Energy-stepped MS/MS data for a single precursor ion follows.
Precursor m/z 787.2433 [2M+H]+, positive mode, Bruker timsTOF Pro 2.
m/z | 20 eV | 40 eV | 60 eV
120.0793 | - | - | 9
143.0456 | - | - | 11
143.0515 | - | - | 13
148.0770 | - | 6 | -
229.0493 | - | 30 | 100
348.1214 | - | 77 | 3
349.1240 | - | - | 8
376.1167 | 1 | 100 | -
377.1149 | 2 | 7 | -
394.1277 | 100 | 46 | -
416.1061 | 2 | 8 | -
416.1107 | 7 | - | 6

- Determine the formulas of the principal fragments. 229.0493 C13H9O4+
- MolecularFormula: C20H18F3NO4
- Structure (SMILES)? O=C(O)C(CNC(=O)C1CC1c1ccccc1OC(F)(F)F)c1ccccc1
